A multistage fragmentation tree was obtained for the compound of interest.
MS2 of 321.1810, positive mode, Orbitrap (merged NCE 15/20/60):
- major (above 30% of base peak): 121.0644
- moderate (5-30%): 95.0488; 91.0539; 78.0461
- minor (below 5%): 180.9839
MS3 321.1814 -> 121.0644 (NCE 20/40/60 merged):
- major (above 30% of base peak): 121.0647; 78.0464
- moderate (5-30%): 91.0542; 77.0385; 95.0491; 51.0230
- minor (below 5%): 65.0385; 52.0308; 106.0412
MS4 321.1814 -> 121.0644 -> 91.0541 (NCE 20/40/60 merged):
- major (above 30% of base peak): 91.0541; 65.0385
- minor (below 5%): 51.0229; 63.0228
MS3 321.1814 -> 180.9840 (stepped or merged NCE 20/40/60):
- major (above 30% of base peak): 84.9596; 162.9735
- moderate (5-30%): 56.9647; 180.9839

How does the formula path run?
C17H25N2O4+ -(C9H16N2O3)-> C8H9O+ -(CH2O)-> C7H7+
adduct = [M+H]+
formula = C17H24N2O4
smiles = C(=O)(COCc1ccc(OC)cc1)N1CCCC1C(=O)N(C)C
